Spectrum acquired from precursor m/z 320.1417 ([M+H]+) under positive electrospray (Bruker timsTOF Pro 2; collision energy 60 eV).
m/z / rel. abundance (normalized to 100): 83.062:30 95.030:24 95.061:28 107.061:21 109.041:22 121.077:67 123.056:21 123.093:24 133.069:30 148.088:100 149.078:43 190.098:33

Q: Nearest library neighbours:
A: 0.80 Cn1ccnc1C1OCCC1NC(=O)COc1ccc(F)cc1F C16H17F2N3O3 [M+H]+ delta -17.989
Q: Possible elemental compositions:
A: C16H21N3O2S (-3.2 ppm), C16H18FN3O3 (+3.8 ppm), C13H23Cl2N5 (+4.3 ppm), C13H22ClF4NO (+5.7 ppm); 43 CHNOPSFCl formulas within 10 ppm
Q: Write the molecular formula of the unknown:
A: C16H18FN3O3
Q: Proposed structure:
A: Cn1ccnc1C1OCCC1NC(=O)COc1ccccc1F
